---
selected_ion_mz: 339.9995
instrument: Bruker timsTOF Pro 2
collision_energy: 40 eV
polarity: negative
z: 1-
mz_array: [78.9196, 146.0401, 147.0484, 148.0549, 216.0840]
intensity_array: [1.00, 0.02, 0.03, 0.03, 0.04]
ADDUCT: [M-H]-
NEUTRAL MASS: 341.0063
FORMULA: C14H13BrFNO3
FRAGMENTS: 216.0840 C13H11FNO-, 148.0549 C9H7FN-, 78.9196 Br-
SMILES: O=C(O)C1CC1C(=O)N1CCc2c(Br)cc(F)cc2C1
